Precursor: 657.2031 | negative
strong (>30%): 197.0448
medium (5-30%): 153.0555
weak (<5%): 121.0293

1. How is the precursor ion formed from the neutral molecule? [M-H]-
2. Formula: C29H38O17
3. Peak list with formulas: 197.0448 C9H9O5-, 153.0555 C8H9O3-
4. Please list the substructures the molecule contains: ester; phenol; alcohol; methoxy; glycoside; benzene ring
5. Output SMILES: COc1cc(C(=O)OCC2(O)COC(OCC3OC(Oc4c(OC)cc(CO)cc4OC)C(O)C(O)C3O)C2O)cc(OC)c1O
6. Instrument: Orbitrap ID-X
7. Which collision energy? NCE 30
